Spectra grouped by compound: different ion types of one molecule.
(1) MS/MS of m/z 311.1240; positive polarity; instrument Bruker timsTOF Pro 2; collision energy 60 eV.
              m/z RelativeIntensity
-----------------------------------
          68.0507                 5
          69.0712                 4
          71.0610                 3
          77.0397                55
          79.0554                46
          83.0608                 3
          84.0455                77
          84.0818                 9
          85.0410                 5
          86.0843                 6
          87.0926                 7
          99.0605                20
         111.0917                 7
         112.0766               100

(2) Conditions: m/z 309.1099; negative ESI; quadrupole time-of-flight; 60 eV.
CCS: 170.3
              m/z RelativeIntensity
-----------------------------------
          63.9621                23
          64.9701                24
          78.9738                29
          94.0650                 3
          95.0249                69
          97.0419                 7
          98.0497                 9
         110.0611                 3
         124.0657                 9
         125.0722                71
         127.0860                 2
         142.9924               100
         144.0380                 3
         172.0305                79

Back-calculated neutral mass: 310.1167 from 311.1240 as [M+H]+; 310.1172 from 309.1099 as [M-H]-.
formula: C12H20F2N2O3S
fragments: from the [M-H]- precursor, 172.0305 C6H8N2O2S-, 142.9924 C4H3N2O2S-, 125.0722 C6H9N2O-, 95.0249 C4H3N2O-, 78.9738 HNO2S-
smiles: CCN1CC(NS(=O)(=O)CC2CCCC2(F)F)CC1=O
name: 1-(2,2-difluorocyclopentyl)-N-(1-ethyl-5-oxopyrrolidin-3-yl)methanesulfonamide
